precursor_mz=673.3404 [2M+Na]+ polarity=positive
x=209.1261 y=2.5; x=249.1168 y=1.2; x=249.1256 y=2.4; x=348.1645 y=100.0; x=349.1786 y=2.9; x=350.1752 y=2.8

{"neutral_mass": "325.1750", "formula": "C14H23N5O4", "fragments": "348.1645 C14H23N5NaO4+", "smiles": "CNC(=O)C1(COC)CCCN1C(=O)CCn1ncn(C)c1=O", "instrument": "Bruker timsTOF Pro 2", "collision_energy": "60 eV", "ccs": "241.4"}
